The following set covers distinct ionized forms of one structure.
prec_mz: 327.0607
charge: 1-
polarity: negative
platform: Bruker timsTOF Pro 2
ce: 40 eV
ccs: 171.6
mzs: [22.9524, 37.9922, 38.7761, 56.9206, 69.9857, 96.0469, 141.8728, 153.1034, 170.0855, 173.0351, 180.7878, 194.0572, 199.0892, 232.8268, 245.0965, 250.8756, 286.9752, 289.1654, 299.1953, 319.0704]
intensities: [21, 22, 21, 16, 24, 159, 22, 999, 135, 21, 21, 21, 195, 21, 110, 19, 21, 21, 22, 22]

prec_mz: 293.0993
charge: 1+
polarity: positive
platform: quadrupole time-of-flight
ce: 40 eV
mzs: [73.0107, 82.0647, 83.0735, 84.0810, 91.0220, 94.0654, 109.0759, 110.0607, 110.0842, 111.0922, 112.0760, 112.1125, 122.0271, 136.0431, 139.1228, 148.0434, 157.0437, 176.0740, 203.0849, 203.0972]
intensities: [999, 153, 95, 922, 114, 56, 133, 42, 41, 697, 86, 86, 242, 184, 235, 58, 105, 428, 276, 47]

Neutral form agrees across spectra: 292.0913 from 327.0607 as [M+Cl]-, 292.0920 from 293.0993 as [M+H]+.
Molecular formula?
C11H20N2O3S2
Peak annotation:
from the [M+H]+ precursor, 203.0849 C8H15N2O2S+; 176.0740 C7H14NO2S+; 111.0922 C6H11N2+; 84.0810 C5H10N+; 73.0107 C3H5S+
Deduced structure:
CCS(=O)(=O)N1CCCC(C(=O)NC2CSC2)C1
